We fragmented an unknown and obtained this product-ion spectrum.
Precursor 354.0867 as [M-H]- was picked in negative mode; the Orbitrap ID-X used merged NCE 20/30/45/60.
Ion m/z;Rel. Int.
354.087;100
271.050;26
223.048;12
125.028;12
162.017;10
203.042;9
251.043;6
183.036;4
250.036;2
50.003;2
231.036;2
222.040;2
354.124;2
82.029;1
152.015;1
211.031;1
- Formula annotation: C16H13F4N3O2
- Substructures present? amide; primary amine; benzene ring; pyridine; trifluoromethyl; aryl fluoride
- Give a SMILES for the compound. NC1(C(=O)Nc2ccc(Oc3ccc(C(F)(F)F)cn3)c(F)c2)CC1
